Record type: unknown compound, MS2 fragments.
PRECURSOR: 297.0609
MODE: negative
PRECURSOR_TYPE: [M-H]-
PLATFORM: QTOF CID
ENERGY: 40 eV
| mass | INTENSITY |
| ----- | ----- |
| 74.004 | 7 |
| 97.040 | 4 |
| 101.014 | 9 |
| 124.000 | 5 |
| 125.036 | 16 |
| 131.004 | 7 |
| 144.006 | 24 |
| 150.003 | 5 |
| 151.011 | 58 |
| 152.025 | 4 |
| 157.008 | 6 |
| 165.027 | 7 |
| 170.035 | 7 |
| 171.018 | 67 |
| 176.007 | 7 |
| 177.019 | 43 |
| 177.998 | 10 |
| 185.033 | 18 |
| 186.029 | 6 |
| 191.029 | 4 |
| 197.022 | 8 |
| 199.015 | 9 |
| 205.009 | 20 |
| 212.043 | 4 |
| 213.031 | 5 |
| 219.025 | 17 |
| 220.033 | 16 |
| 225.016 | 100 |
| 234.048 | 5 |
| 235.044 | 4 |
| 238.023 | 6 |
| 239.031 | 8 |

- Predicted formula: C12H9F3N4O2
- Structural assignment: CN1C(=O)CN(c2ccc(C(F)(F)F)c(C#N)n2)CC1=O
- Putative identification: 6-(4-methyl-3,5-dioxopiperazin-1-yl)-3-(trifluoromethyl)pyridine-2-carbonitrile
